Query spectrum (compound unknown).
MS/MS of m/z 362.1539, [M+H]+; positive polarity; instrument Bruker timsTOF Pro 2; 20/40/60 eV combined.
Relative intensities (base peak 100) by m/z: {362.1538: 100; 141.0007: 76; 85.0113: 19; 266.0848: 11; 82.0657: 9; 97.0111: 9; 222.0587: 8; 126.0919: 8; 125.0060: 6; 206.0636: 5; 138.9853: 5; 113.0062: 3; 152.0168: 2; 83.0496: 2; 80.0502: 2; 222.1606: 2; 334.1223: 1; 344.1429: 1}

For [M+H]+ the neutral molecule weighs 362.1539 - 1.0073 = 361.1466.
Within 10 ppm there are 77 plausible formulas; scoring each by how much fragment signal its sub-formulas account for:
C11H23N9OS2 -0.2 ppm, 100%
C15H24FN3O4S -1.5 ppm, 100%
C18H23N3O3S +1.7 ppm, 100%
C15H21F2N3O5 +4.7 ppm, 100%
Candidates C18H23N3O3S and C11H23N9OS2 explain the spectrum equally; C18H23N3O3S is correct (+1.7 ppm, RDBE 9).
Fragment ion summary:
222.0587 C11H12NO2S+, loss of C7H12N2O
141.0007 C6H5O2S+, loss of C12H19N3O
97.0111 C5H5S+, loss of C13H19N3O3
85.0113 C4H5S+, loss of C14H19N3O3
82.0657 C5H8N+, loss of C13H16N2O3S
For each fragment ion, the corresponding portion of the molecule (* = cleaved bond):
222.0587 *C1CCN(Cc2ccsc2C(=O)O)CC1
141.0007 *Cc1ccsc1C(=O)O
97.0111 *Cc1ccsc1*
85.0113 *c1ccsc1*
Everything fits O=C(O)c1sccc1CN1CCC(Cc2nc(C3CCC3)no2)CC1, a C18H23N3O3S molecule.
